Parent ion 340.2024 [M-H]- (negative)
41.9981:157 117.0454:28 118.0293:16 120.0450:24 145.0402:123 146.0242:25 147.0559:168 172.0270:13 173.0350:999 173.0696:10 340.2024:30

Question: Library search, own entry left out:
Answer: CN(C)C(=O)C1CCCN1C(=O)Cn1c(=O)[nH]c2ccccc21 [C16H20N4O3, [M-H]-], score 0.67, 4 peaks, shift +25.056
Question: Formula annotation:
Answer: C20H27N3O2
Question: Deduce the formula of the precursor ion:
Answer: C20H26N3O2-
Question: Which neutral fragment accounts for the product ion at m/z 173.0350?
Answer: C11H21N
Question: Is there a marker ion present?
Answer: 41.9981 = cyanate
Question: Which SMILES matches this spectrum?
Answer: O=C1NCc2c(NC(=O)N3CCCC4(CCCCC4)CC3)cccc21
Question: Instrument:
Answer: Orbitrap ID-X
Question: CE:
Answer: NCE 60
